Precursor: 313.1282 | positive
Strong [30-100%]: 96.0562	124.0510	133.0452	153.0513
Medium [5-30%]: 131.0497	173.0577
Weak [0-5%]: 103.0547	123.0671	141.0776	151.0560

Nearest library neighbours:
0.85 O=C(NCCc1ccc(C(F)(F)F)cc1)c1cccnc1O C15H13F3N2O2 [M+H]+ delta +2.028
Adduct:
[M+H]+
Identify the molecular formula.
C14H15F3N4O
What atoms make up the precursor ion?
C14H16F3N4O+
Fragment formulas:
153.0513 C9H7F2+, 133.0452 C9H6F+, 124.0510 C5H6N3O+
Structure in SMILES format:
Cc1n[nH]c(CC(=O)NC(C)c2ccccc2C(F)(F)F)n1
Instrument:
Bruker timsTOF Pro 2
Which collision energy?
40 eV
Collision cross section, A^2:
172.7
